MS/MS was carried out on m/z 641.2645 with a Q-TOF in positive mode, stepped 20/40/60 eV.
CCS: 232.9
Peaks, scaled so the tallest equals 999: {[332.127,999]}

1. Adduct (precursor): [2M+Na]+
2. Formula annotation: C16H20FNO4
3. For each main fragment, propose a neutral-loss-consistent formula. 332.127 C16H20FNNaO4+
4. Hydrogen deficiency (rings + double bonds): 7
